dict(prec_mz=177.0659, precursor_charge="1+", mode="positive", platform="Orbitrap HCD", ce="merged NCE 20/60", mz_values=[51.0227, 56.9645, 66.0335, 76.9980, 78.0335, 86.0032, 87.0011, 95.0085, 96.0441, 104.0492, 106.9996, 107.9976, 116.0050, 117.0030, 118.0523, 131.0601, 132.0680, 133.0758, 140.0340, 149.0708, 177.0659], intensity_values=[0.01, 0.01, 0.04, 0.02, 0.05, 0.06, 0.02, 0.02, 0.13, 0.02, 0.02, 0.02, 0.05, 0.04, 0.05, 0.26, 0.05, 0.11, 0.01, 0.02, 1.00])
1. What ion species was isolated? [M+H]+
2. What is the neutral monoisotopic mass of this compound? 176.0586
3. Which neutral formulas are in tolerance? C9H8N2O2 (+0.3 ppm)
4. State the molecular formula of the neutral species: C9H8N2O2
5. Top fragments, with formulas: 133.0758 C8H9N2+, 131.0601 C8H7N2+, 118.0523 C7H6N2+
6. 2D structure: Cc1cnc2cc(C(=O)O)ccn12
7. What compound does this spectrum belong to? 3-METHYLIMIDAZO[1,2-A]PYRIDINE-7-CARBOXYLIC ACID
